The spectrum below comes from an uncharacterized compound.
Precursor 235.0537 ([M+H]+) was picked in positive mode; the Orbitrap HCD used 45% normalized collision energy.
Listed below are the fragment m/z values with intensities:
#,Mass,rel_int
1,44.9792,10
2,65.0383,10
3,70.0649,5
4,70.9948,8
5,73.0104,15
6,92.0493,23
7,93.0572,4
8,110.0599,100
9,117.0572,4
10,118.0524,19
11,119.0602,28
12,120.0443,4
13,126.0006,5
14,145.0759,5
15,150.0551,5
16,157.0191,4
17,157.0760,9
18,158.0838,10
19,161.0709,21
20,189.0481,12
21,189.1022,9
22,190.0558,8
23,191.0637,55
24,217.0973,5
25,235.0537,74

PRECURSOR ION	C11H11N2O2S+
FORMULA	C11H10N2O2S
SMILES	Cc1nc(Cc2ccccn2)sc1C(=O)O
